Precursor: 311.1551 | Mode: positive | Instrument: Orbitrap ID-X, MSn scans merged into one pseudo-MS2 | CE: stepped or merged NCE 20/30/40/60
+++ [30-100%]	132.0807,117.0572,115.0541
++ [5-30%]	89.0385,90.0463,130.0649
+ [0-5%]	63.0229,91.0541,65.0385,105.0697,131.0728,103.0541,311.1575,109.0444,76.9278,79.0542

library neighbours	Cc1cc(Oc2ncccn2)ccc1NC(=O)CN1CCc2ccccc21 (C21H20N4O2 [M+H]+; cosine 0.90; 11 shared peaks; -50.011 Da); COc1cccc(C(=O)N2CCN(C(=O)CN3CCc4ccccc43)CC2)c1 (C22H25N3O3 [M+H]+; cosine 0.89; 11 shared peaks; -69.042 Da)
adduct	[M+H-H2O]+
candidate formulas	C16H25ClF4 (+0.9 ppm), C19H21FN2O2 (-1.0 ppm), C14H22ClFN6 (+1.6 ppm), C11H23ClF2N6O (-1.8 ppm), C10H24N4O8 (-3.1 ppm); 22 CHNOPSFCl formulas within 5 ppm
formula	C19H21FN2O2
fragments	132.0807 C9H10N+; 117.0572 C8H7N+; 115.0541 C9H7+
smiles	CC(Cc1ccccc1F)NC(=O)NC1Cc2ccccc2C1O
